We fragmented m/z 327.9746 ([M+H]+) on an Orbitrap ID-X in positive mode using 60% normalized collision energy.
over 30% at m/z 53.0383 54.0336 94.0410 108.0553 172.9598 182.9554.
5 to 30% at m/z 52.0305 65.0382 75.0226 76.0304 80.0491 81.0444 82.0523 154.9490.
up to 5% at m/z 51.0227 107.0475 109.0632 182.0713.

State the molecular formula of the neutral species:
C11H10BrN3O2S
Please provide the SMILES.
c1ccc(S(=O)(=O)NCc2cccnn2)c(Br)c1
